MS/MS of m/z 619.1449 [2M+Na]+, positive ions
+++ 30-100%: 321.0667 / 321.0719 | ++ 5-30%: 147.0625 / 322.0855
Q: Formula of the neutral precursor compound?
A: C13H15FN2O3S
Q: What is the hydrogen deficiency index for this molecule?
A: 7
Q: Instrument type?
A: Bruker timsTOF Pro 2
Q: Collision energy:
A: 20/40/60 eV combined
Q: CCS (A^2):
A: 235.2
